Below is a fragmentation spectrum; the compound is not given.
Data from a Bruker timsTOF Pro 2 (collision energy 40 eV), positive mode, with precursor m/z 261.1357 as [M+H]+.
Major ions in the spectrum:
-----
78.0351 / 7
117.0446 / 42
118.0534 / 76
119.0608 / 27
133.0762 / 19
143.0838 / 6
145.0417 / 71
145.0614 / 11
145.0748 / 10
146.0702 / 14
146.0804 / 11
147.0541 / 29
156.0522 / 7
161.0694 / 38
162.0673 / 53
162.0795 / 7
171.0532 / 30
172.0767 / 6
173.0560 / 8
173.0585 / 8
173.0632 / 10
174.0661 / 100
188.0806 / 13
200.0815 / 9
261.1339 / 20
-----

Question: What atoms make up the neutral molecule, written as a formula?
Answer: C13H16N4O2
Question: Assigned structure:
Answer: O=C(NCC1CNCCO1)c1ccc2nccn2c1
